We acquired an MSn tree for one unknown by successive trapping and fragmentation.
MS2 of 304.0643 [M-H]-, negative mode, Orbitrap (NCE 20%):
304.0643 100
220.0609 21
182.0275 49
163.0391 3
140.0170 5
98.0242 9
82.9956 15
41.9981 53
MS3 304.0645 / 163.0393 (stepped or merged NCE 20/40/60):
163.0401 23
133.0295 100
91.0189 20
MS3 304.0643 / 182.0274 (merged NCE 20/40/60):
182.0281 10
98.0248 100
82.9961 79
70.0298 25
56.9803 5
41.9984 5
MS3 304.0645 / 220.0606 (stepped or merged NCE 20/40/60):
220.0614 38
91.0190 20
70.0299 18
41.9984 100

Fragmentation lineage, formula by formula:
C15H14NO4S-, minus C6H7NOS gives C9H7O3-
C15H14NO4S-, minus C7H6O2 gives C8H8NO2S-
C15H14NO4S-, minus C4H4S gives C11H10NO4-
Q: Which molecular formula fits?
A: C15H15NO4S
Q: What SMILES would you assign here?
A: CC(O)(CNC(=O)c1cccs1)c1ccc2c(c1)OCO2
